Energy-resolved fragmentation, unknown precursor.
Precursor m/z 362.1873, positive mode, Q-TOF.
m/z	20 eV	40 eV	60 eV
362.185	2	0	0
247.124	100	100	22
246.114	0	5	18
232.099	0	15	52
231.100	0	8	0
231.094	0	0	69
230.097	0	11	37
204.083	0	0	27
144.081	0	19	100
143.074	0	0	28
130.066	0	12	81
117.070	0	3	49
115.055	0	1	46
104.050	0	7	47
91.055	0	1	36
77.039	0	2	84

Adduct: [M+H]+
Formula: C22H23N3O2
Smiles: Cc1ccccc1-c1nn(-c2ccccc2)cc1CN1CCC(C(=O)O)C1
